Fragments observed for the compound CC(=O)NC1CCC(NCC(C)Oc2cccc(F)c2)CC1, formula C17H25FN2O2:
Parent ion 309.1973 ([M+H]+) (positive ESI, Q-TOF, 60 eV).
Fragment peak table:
(81.070,100)
(79.055,71)
(98.097,45)
(77.039,13)
(82.066,6)
(125.039,3)
